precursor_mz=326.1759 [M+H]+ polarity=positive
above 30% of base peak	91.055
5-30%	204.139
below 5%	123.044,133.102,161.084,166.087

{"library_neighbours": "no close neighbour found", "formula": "C20H23NO3", "fragments": "204.139 C13H18NO+, 166.087 C9H12NO2+, 123.044 C7H7O2+, 91.055 C7H7+", "diagnostic_ions": "91.055 = benzyl/tropylium", "rdbe": "10", "groups": "amide, phenol, benzene ring", "smiles": "CCCC(C(=O)N1CCOc2ccc(O)cc2C1)c1ccccc1", "instrument": "Bruker timsTOF Pro 2", "collision_energy": "40 eV", "ccs": "177.8"}
